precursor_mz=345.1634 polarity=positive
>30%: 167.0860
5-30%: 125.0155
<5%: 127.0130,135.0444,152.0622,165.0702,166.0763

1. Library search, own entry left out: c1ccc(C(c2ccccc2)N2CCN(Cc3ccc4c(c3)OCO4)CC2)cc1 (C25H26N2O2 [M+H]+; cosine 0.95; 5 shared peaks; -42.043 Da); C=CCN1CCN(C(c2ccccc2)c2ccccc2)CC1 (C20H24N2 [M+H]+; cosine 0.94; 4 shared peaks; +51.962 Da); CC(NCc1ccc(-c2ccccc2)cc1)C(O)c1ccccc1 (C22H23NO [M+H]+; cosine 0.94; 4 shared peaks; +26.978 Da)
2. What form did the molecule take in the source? [M+H]+
3. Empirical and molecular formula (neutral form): C19H24N2O2S
4. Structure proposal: CS(=O)(=O)NC1CCN(Cc2ccc(-c3ccccc3)cc2)CC1
5. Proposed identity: N-[1-({[1,1'-biphenyl]-4-yl}methyl)piperidin-4-yl]methanesulfonamide
6. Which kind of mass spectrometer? Bruker timsTOF Pro 2
7. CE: 40 eV
8. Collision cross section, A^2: 188.0
